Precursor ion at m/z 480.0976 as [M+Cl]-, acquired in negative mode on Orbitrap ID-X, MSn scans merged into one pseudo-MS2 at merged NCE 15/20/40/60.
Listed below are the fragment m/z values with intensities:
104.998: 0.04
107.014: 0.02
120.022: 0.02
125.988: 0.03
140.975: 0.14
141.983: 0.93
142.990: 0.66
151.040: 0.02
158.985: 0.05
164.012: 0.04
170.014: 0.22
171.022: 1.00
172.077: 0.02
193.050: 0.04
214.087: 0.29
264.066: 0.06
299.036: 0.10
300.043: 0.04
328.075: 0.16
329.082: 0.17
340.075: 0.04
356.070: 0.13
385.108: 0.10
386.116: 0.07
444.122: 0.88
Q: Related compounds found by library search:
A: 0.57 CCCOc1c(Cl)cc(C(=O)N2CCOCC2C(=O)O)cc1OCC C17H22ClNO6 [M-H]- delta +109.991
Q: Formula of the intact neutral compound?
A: C23H24ClNO6
Q: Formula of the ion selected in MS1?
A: C23H24Cl2NO6-
Q: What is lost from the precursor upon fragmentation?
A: ClH (hydrogen chloride) to 444.122
Q: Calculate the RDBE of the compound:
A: 12
Q: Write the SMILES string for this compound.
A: CCOc1cc(C2C3=C(CCCC3=O)NC3=C2C(=O)CCC3)cc(Cl)c1OCC(=O)O
